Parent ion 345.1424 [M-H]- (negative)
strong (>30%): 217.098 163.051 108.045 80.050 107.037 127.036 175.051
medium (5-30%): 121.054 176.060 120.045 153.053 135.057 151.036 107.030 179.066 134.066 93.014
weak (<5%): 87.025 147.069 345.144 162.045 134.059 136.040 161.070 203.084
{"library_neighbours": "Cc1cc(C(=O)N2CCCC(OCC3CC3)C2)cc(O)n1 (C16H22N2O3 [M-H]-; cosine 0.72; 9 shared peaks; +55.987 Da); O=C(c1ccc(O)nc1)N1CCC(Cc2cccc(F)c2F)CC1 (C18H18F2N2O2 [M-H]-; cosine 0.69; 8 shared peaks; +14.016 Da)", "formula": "C19H20F2N2O2", "precursor_ion": "C19H19F2N2O2-", "smiles": "Cc1cc(C(=O)N2CCC(Cc3ccc(F)c(F)c3)CC2)cc(O)n1", "instrument": "Bruker timsTOF Pro 2", "collision_energy": "60 eV", "ccs": "193.8"}
